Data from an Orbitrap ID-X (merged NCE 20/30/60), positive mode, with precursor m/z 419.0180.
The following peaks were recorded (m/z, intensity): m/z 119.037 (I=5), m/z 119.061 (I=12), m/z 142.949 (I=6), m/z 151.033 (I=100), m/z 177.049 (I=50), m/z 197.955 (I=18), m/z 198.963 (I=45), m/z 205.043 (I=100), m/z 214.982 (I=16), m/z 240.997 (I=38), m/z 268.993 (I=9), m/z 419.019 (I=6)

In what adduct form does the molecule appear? [M+H]+
What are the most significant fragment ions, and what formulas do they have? 240.997 C9H10BrN2O+; 205.043 C10H9N2OS+; 197.955 C7H5BrNO+; 177.049 C9H9N2S+; 151.033 C7H7N2S+
m/z 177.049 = C9H9N2S+
From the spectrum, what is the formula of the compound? C17H15BrN4O2S
RDBE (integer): 12
Based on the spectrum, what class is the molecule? Organoheterocyclic compounds > Benzimidazoles
Q: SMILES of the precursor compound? CC(Sc1nc2ccccc2[nH]1)C(=O)NN=Cc1cc(Br)ccc1O
Identified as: KH7
